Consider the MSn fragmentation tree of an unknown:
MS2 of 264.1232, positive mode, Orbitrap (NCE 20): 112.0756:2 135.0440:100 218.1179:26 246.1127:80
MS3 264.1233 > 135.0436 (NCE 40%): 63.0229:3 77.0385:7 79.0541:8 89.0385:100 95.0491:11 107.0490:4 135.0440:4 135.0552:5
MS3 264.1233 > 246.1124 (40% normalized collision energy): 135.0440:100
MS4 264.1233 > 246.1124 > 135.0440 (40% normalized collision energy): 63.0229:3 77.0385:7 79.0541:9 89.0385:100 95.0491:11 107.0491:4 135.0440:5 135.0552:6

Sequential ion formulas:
C14H18NO4+ -(C6H11NO2)-> C8H7O2+
C14H18NO4+ -(H2O)-> C14H16NO3+ -(C6H9NO)-> C8H7O2+
1. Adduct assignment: [M+H]+
2. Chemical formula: C14H17NO4
3. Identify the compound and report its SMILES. O=C(NCC1(C(=O)O)CCC1)c1ccc(CO)cc1
